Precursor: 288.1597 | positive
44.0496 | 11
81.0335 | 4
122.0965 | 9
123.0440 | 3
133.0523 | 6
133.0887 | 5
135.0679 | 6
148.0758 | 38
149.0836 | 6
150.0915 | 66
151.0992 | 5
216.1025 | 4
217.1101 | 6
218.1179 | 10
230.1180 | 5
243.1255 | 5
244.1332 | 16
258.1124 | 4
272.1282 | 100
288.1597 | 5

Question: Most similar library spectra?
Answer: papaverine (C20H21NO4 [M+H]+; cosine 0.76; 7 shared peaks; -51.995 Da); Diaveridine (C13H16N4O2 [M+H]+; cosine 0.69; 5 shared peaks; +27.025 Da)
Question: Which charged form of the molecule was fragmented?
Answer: [M+H]+
Question: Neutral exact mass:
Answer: 287.1521
Question: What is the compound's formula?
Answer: C17H21NO3
Question: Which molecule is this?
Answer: D7-Mesembrenone
Question: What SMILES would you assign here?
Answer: COc1ccc(C23CCC(=O)C=C2N(C)CC3)cc1OC
Question: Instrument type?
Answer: Orbitrap ID-X
Question: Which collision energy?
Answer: NCE 60%
